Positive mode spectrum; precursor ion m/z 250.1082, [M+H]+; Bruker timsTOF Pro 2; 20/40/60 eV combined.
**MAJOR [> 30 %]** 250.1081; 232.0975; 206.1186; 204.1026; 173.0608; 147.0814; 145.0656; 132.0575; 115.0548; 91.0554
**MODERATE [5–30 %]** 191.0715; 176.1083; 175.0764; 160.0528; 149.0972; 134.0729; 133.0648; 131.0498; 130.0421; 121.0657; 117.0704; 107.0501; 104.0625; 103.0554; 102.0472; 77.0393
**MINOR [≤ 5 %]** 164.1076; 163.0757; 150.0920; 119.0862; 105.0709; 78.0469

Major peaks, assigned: 232.0975 C13H14NO3+; 206.1186 C12H16NO2+; 204.1026 C12H14NO2+; 147.0814 C10H11O+; 91.0554 C7H7+. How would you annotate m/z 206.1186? C12H16NO2+. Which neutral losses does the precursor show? H2O (water) to 232.0975; CO2 (carbon dioxide) to 206.1186; CH2O2 (formic acid (or H2O + CO)) to 204.1026. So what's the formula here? C13H15NO4. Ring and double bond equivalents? 7. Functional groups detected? carboxylic acid; lactam; methoxy; benzene ring. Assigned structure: COc1ccc(C2C(C(=O)O)CC(=O)N2C)cc1.
